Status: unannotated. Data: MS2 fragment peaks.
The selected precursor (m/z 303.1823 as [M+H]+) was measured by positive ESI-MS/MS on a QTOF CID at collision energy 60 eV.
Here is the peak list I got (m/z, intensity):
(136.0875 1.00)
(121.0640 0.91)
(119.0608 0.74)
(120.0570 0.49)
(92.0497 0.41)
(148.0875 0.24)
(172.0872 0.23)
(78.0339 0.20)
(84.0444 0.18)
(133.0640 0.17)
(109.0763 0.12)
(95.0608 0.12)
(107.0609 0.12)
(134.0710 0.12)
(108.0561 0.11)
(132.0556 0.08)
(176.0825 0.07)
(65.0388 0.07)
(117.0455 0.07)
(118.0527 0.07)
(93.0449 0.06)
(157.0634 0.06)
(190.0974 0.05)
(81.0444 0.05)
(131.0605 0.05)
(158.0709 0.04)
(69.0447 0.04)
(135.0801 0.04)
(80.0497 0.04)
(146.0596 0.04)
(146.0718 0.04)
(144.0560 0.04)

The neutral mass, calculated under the [M+H]+ assumption, is 303.1823 - 1.0073 = 302.1750 Da.
Formula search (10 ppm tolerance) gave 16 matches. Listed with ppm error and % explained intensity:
C9H22N10S +0.2 ppm, 87%
C16H22N4O2 +2.5 ppm, 100%
C9H19FN10O +7.6 ppm, 94%
C11H20F2N8 -9.5 ppm, 89%
Taking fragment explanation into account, C16H22N4O2 ranks highest (+2.5 ppm; RDBE 8).
The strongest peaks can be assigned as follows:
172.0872 C10H10N3+, loss of C6H13NO2
148.0875 C8H10N3+, loss of C8H13NO2
136.0875 C7H10N3+, loss of C9H13NO2
121.0640 C8H9O+, loss of C8H14N4O
120.0570 C6H6N3+, loss of C10H17NO2
119.0608 C7H7N2+, loss of C9H16N2O2
92.0497 C6H6N+, loss of C10H17N3O2
84.0444 C4H6NO+, loss of C12H17N3O
78.0339 C5H4N+, loss of C11H19N3O2
Likely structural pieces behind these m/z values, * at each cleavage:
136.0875 *Nc1nccnc1C1CC1
119.0608 *c1nccnc1C1CC1
84.0444 *C1CC(=O)N(*)C1
Formula C16H22N4O2 - structure CC(C)(C)N1CC(C(=O)Nc2nccnc2C2CC2)CC1=O.
